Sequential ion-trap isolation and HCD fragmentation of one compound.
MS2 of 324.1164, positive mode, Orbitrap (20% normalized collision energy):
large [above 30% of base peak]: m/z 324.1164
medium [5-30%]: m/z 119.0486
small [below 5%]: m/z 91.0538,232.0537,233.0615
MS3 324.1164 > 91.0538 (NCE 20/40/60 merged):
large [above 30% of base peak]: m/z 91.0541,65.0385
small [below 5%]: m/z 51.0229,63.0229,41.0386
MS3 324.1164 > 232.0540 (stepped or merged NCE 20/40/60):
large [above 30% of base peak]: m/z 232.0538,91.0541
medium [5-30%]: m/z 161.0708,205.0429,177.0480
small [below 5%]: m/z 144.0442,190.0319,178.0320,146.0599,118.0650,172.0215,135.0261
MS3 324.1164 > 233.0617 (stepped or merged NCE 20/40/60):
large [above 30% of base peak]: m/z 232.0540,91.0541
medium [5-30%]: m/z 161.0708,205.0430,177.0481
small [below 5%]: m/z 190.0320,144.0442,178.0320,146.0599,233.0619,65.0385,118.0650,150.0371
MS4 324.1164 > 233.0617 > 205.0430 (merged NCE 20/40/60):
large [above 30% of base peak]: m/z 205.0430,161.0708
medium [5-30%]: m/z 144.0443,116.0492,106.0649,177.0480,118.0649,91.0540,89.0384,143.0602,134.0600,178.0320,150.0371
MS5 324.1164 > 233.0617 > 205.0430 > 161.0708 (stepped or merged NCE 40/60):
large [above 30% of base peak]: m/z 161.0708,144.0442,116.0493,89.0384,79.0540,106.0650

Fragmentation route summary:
C18H18N3OS+ -(C11H11N3OS)-> C7H7+
C18H18N3OS+ -(C7H8)-> C11H10N3OS+
C18H18N3OS+ -(C7H7)-> C11H11N3OS+ -(CH2N)-> C10H9N2OS+ -(CS)-> C9H9N2O+
Q: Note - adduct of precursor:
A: [M+H]+
Q: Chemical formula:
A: C18H17N3OS
Q: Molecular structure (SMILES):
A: Cc1ccc(C(=O)c2sc(NCc3ccccc3)nc2N)cc1
